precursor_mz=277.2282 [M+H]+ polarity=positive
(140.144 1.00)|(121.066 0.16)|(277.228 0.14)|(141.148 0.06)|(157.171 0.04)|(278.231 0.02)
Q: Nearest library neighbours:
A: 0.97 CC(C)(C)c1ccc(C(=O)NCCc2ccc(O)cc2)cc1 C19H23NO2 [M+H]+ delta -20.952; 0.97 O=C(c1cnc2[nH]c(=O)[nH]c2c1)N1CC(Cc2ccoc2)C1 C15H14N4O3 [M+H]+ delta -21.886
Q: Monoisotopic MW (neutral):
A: 276.2202
Q: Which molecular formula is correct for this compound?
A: C17H28N2O
Q: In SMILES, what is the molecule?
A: CCCN1CCC(CNC(C)c2cccc(O)c2)CC1
Q: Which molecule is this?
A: 3-(1-{[(1-propylpiperidin-4-yl)methyl]amino}ethyl)phenol
Q: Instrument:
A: Bruker timsTOF Pro 2
Q: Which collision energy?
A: 20 eV
Q: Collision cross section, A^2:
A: 163.9
